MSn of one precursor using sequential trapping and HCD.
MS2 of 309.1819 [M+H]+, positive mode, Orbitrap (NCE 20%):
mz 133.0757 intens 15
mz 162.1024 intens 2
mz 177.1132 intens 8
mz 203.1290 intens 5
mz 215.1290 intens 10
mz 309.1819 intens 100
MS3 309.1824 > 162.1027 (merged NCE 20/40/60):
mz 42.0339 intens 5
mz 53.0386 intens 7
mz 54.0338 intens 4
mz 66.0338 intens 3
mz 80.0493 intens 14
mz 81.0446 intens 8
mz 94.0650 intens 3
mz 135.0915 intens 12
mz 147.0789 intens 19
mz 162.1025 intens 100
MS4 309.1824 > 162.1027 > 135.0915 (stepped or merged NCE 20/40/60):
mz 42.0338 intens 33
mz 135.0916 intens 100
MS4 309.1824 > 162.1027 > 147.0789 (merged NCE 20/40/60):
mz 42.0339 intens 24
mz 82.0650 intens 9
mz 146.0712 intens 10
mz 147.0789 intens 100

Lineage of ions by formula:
C17H21N6+ -(C8H9N3)-> C9H12N3+ -(CHN)-> C8H11N2+
C17H21N6+ -(C8H9N3)-> C9H12N3+ -(CH3)-> C8H9N3+
1. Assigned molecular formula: C17H20N6
2. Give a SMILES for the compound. c1(N(C)C2CN(c3ccccn3)C2)cc(C)nc2cc(C)nn12
